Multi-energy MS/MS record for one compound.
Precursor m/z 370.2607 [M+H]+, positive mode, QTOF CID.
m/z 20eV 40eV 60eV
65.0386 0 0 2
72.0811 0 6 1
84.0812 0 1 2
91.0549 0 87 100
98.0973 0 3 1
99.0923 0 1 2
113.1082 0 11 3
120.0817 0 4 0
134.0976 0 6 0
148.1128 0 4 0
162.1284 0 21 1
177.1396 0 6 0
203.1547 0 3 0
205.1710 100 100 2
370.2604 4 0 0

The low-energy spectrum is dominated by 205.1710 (C13H21N2+), the high-energy spectrum by 91.0549 (C7H7+).
Which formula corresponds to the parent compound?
C21H31N5O
Please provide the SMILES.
CC(C)Cn1cc(NC(=O)N2CCCN(Cc3ccccc3)CC2C)cn1
